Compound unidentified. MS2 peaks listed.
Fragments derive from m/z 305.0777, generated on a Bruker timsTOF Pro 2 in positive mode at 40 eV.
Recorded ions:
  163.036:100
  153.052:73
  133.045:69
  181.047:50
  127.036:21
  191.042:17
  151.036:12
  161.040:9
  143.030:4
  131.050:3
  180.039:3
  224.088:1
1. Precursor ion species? [M+H]+
2. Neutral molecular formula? C12H14F2N2O3S
3. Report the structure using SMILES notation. NS(=O)(=O)CCNC(=O)C1CC1c1cccc(F)c1F
4. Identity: 2-(2,3-difluorophenyl)-N-(2-sulfamoylethyl)cyclopropane-1-carboxamide
